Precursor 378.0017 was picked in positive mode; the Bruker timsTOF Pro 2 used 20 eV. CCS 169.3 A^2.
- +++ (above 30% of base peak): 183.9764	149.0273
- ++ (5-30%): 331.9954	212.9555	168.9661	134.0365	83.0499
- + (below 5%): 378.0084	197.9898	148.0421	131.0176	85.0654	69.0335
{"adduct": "[M+H]+", "formula": "C13H16BrNO5S", "name": "2-(2-bromophenyl)-2-[(oxolan-3-yl)methanesulfonamido]acetic acid", "smiles": "O=C(O)C(NS(=O)(=O)CC1CCOC1)c1ccccc1Br"}
